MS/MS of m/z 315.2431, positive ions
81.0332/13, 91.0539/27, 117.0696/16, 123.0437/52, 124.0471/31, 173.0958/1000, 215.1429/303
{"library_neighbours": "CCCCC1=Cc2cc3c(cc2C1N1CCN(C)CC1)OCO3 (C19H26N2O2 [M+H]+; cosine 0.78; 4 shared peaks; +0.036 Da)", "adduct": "[M+H]+", "formula": "C20H30N2O", "diagnostic_ions": "91.0539 = benzyl/tropylium", "smiles": "CN1CCN(CCCC(=O)c2ccc(C3CCCC3)cc2)CC1", "instrument": "Orbitrap ID-X", "collision_energy": "NCE 60"}
